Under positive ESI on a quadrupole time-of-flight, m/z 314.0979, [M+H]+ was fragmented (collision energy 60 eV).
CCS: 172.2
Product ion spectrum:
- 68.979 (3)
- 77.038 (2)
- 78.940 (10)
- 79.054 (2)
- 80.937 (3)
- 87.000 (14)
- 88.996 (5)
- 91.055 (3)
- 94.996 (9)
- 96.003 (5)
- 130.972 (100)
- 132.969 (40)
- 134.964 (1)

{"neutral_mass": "313.0903", "precursor_ion": "C15H21ClNO2S+", "fragments": "130.972 C5H4ClS+; 96.003 C5H4S+; 94.996 C5H3S+", "formula": "C15H20ClNO2S", "rdbe": "6", "groups": "amide; alcohol; thiophene; aryl chloride", "smiles": "CN(Cc1ccc(Cl)s1)C(=O)CC1CC(O)C12CCC2"}
